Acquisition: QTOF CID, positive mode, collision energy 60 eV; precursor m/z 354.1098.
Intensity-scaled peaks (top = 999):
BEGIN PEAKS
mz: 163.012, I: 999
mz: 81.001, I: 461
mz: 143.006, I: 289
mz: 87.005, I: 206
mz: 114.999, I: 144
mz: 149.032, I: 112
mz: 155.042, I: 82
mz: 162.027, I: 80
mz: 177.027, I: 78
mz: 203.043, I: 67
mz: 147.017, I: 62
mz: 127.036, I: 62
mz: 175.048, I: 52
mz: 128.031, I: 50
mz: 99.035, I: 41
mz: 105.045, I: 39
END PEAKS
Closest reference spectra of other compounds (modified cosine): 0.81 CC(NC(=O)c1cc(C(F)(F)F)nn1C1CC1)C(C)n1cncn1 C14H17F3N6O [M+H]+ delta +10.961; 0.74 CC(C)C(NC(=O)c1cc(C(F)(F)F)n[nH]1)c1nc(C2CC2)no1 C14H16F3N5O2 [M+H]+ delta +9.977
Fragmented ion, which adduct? [M+H]+
Candidate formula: C13H18F3N3O3S
What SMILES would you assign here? CC(CCS(C)(=O)=O)NC(=O)c1cc(C(F)(F)F)nn1C1CC1
